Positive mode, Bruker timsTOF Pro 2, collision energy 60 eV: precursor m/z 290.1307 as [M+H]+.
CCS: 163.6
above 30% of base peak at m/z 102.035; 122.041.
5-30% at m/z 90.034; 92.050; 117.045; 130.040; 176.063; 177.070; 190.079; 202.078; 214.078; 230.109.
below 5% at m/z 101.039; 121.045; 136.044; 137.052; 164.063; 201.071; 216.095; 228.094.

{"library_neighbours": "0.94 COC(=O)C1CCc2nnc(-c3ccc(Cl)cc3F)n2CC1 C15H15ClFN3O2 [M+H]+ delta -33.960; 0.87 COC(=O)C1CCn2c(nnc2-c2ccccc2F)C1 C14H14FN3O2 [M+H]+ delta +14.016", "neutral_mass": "289.1227", "formula": "C15H16FN3O2", "precursor_ion": "C15H17FN3O2+", "fragments": "230.109 C13H13FN3+; 214.078 C12H9FN3+; 202.078 C11H9FN3+; 190.079 C10H9FN3+; 176.063 C9H7FN3+; 164.063 C8H7FN3+; 130.040 C7H4N3+; 117.045 C7H5N2+", "smiles": "c1(-c2nnc3n2CCC(C(=O)OC)CC3)ccccc1F"}
